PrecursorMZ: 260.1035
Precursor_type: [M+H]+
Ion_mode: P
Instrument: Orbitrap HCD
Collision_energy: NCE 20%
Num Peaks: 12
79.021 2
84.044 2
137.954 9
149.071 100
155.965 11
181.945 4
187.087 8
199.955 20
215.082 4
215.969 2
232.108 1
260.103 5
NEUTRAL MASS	259.0957
FORMULA	C13H13N3O3
FRAGMENTS	215.082 C12H11N2O2+, 187.087 C11H11N2O+, 149.071 C8H9N2O+
NEUTRAL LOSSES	CH3NO (formamide (or NH3 + CO)) to 215.082
RDBE	9
NAME	Lenalidomide
SMILES	Nc1cccc2c1CN(C1CCC(=O)NC1=O)C2=O
